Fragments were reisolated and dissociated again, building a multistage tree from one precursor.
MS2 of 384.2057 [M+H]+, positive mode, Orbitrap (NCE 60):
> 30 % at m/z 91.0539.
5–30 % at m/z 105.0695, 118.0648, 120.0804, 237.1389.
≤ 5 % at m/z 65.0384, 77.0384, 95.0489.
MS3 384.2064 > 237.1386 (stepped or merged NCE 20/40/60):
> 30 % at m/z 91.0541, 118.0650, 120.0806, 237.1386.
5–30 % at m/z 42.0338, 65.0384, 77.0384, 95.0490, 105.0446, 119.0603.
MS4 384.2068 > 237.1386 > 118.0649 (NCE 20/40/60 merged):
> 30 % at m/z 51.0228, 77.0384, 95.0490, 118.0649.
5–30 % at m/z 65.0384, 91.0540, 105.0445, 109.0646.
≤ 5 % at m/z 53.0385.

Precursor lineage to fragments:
C25H26N3O+ -(C9H9NO)-> C16H17N2+ -(C8H9N)-> C8H8N+
Formula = C25H25N3O
Smiles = CC(=NN1C(=O)CN(Cc2ccccc2)C1c1ccc(C)cc1)c1ccccc1
